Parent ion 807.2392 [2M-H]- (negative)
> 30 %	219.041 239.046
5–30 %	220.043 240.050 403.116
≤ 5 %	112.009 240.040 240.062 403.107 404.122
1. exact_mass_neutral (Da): 404.1231
2. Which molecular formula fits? C18H18F2N6OS
3. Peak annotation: 403.116 C18H17F2N6OS-
4. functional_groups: urea, benzene ring, thiazole, aryl fluoride
5. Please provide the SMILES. Cc1nc(NC(=O)NCc2nnc3n2CCC3)sc1Cc1ccc(F)cc1F
6. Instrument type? Bruker timsTOF Pro 2
7. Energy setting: 60 eV
8. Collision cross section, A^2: 270.7
